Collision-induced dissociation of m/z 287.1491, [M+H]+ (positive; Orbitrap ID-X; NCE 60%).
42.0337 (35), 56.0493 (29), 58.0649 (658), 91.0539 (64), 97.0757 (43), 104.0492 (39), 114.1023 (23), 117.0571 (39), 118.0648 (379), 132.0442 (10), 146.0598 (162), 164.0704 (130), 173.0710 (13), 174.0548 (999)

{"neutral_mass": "286.1430", "formula": "C15H18N4O2", "precursor_ion": "C15H19N4O2+", "smiles": "CNC(C)Cc1noc(-c2ccc3c(c2)CCC(=O)N3)n1"}
